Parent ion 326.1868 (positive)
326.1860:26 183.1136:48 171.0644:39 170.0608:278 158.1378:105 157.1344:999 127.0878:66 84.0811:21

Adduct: [M+H]+
Neutral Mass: 325.1790
Candidate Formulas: C19H23N3O2 (+1.5 ppm), C18H28ClNO2 (-4.1 ppm), C13H25F2N3O4 (-5.5 ppm), C14H29FNO4P (-7.1 ppm), C15H29ClFNO3 (-7.6 ppm); 27 CHNOPSFCl formulas within 10 ppm
Formula: C19H23N3O2
Diagnostic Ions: 84.0811 = tetrahydropyridinium (piperidine type)
Smiles: CCC(=O)NC1CCN(C(=O)c2ccc(-c3ccccc3)[nH]2)CC1
Instrument: Bruker timsTOF Pro 2
Collision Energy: 20 eV
Ccs: 182.8
